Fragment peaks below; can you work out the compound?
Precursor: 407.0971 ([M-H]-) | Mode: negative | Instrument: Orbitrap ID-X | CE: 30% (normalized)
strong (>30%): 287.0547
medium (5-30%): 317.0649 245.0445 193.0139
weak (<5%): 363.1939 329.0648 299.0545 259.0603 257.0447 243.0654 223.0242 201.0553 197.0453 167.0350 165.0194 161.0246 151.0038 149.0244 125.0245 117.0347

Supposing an [M-H]- ion, M works out to 407.0971 + 1.0073 = 408.1044 Da.
With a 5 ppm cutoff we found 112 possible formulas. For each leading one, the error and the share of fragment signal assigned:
C20H21FO6S +0.2 ppm, 99%
C18H15F3N4O4 -0.4 ppm, 99%
C12H17FN6O9 +0.7 ppm, 99%
C16H20N6O3S2 +1.3 ppm, 99%
C19H20O10 -3.1 ppm, 99%
Tie-break: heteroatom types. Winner C19H20O10 (-3.1 ppm, RDBE 10); runner-up C20H21FO6S needs more element kinds.
Product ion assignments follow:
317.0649 C16H13O7-, loss of C3H6O3
299.0545 C16H11O6-, loss of C3H8O4
287.0547 C15H11O6-, loss of C4H8O4
245.0445 C13H9O5-, loss of an anhydrohexose (C6H10O5)
223.0242 C10H7O6-, loss of C9H12O4
193.0139 C9H5O5-, loss of C10H14O5
167.0350 C8H7O4-, loss of C11H12O6
125.0245 C6H5O3-, loss of C13H14O7
Everything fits Iriflophenone 3-C-glucoside, C19H20O10, SMILES O=C(c1ccc(O)cc1)c1c(O)cc(O)c(C2OC(CO)C(O)C(O)C2O)c1O.
Isomers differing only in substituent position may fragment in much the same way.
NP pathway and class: Polyketides; Phloroglucinols; Acyl phloroglucinols
Organisms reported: Aquilaria sinensis
